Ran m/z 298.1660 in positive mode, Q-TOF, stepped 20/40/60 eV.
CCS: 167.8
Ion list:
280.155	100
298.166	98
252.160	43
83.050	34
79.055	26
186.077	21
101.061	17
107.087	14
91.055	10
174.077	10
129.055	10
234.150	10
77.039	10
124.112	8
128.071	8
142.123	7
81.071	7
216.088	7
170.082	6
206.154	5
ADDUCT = [M+H]+
FRAGMENTS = 280.155 C15H22NO4+; 252.160 C14H22NO3+; 186.077 C8H12NO4+; 107.087 C8H11+; 101.061 C5H9O2+; 91.055 C7H7+; 83.050 C5H7O+; 79.055 C6H7+
FORMULA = C15H23NO5
GROUPS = carboxylic acid, amide
SMILES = CC1CC(C(=O)NCC2CCC(C3CC3)O2)OC1C(=O)O
